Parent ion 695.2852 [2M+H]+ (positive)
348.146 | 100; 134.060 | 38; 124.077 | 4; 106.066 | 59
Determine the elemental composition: C19H17N5O2. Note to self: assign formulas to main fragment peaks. 348.146 C19H18N5O2+, 106.066 C7H8N+. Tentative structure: c1(-c2ncc(C)cc2C)nc(-c2cccc(-n3c(C)c[nH]c3=O)c2)no1. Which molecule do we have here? 1-{3-[5-(3,5-dimethylpyridin-2-yl)-1,2,4-oxadiazol-3-yl]phenyl}-5-methyl-2,3-dihydro-1H-imidazol-2-one. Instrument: Bruker timsTOF Pro 2. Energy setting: 20/40/60 eV combined. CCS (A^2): 262.0.
